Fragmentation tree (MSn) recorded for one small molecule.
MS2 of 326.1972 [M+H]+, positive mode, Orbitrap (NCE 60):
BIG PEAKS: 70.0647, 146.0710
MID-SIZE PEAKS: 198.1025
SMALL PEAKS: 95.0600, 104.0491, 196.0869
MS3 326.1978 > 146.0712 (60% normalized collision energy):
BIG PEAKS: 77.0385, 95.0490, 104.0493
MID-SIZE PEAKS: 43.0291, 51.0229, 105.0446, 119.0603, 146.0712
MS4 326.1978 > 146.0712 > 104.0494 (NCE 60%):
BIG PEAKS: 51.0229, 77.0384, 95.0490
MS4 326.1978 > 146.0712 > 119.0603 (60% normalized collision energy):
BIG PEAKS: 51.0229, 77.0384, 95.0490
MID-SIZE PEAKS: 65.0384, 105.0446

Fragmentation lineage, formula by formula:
C18H24N5O+ -(C10H16N2O)-> C8H8N3+ -(CH2N2)-> C7H6N+
C18H24N5O+ -(C10H16N2O)-> C8H8N3+ -(CHN)-> C7H7N2+
Question: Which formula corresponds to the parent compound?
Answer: C18H23N5O
Question: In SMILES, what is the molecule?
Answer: O=C(NC1CCCC1)N1CCCC1c1nc(-c2ccccc2)n[nH]1
